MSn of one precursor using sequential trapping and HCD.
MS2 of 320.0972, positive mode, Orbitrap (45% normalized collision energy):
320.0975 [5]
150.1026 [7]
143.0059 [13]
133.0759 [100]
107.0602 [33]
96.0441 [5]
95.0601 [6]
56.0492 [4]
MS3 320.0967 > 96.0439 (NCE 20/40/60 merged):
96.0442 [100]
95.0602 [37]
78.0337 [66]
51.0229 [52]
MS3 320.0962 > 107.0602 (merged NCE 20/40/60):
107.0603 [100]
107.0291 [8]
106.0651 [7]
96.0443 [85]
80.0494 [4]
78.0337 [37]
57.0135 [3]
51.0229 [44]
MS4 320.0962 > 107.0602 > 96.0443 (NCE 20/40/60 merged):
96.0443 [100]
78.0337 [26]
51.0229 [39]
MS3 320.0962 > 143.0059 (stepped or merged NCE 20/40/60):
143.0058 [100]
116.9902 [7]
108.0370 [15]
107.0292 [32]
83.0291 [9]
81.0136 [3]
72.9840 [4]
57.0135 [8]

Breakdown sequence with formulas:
C16H16ClFN3O+ -(C11H10ClFN2)-> C5H6NO+
C16H16ClFN3O+ -(C10H9ClFNO)-> C6H7N2+
C16H16ClFN3O+ -(C9H11N3O)-> C7H5ClF+
Adduct: [M+H]+
Formula: C16H15ClFN3O
Smiles: O=C(Cc1c(F)cccc1Cl)NC1CN(c2ccccn2)C1
